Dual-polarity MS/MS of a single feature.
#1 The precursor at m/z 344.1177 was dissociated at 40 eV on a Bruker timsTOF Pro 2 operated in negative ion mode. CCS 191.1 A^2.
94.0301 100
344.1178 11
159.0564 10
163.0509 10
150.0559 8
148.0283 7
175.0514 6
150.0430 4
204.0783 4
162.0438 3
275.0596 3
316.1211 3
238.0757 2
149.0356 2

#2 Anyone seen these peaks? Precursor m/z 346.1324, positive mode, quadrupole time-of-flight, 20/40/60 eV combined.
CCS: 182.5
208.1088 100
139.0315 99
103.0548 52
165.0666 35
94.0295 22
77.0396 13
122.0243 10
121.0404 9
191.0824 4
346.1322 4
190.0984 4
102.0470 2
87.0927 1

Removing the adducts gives 345.1250 from 344.1177 as [M-H]-; 345.1251 from 346.1324 as [M+H]+.
1. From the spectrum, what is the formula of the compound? C18H20ClN3O2
2. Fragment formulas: from the [M+H]+ precursor, 208.1088 C10H14N3O2+, 165.0666 C8H9N2O2+, 139.0315 C8H8Cl+, 103.0548 C8H7+, 94.0295 C5H4NO+
3. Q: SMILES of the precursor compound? CC(c1ccc(Cl)cc1)N1CCN(C(=O)c2cccc(=O)[nH]2)CC1
4. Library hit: 6-{4-[1-(4-chlorophenyl)ethyl]piperazine-1-carbonyl}-1,2-dihydropyridin-2-one
